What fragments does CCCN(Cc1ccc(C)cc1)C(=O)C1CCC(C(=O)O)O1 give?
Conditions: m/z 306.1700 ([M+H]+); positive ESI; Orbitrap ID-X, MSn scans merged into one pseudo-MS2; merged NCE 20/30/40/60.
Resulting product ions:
**LOW, ≤ 5 %** 72.0807 [C4H10N+]; 65.0386 [C5H5+]; 202.1228 [C13H16NO+]; 202.1076 [C9H16NO4+]
**MID, 5–30 %** 95.0491 [C6H7O+]; 161.0962 [C11H13O+]; 79.0542 [C6H7+]; 51.0229 [C4H3+]; 77.0385 [C6H5+]; 103.0542 [C8H7+]; 260.1649 [C16H22NO2+]; 306.1700 [C17H24NO4+]; 143.0855 [C11H11+]; 128.0620 [C10H8+]; 53.0386 [C4H5+]
**HIGH, > 30 %** 105.0698 [C8H9+]
